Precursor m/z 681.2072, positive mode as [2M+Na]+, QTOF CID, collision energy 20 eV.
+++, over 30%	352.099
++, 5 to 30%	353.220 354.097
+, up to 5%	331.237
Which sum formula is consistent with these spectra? C18H19NO3S.
